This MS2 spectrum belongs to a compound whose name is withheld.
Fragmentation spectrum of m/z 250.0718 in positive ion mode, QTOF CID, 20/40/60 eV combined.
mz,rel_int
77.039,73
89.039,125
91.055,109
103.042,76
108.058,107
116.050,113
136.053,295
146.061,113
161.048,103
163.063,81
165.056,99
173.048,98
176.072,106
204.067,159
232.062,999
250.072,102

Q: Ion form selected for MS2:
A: [M+H]+
Q: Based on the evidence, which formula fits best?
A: C12H11NO5
Q: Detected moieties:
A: carboxylic acid; methoxy; benzene ring
Q: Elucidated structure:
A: c1(-c2cc(C(=O)O)no2)cc(OC)ccc1OC
Q: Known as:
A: 5-(2,5-dimethoxyphenyl)-1,2-oxazole-3-carboxylic acid
